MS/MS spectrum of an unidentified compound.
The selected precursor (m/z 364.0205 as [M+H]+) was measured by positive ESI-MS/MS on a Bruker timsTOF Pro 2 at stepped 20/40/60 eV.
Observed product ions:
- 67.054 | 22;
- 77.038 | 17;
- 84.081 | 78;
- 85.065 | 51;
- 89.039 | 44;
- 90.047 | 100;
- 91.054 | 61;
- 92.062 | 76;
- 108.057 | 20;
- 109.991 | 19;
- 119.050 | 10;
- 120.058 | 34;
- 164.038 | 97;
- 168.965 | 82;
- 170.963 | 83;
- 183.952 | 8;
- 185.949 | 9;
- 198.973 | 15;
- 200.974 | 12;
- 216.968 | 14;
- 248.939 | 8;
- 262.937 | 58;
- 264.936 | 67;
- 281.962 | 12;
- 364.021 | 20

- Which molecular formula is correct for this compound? C13H18BrNO4S
- Which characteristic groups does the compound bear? methoxy; sulfonamide; benzene ring; aryl bromide
- Annotation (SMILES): COc1cc(C)c(Br)cc1S(=O)(=O)NCC1CCCO1
